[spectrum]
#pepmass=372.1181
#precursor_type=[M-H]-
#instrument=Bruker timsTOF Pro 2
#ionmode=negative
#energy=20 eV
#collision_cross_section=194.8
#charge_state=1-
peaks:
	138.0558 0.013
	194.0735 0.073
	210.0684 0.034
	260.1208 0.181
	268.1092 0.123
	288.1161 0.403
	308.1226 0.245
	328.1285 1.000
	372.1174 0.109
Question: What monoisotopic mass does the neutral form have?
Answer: 373.1249
Question: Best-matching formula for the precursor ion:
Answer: C16H17F3N3O4-
Question: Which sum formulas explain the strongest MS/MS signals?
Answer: 328.1285 C15H17F3N3O2-; 268.1092 C15H14N3O2-; 194.0735 C9H9FN3O-
Question: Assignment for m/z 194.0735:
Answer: C9H9FN3O-
Question: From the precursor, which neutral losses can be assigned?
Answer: CO2 (carbon dioxide) to 328.1285
Question: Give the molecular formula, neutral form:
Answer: C16H18F3N3O4
Question: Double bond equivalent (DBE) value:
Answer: 8
Question: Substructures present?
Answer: carboxylic acid; amide; furan; pyrazole; trifluoromethyl
Question: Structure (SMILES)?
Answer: CCc1oc(C(=O)NC(c2c(C)nn(C)c2C)C(F)(F)F)cc1C(=O)O
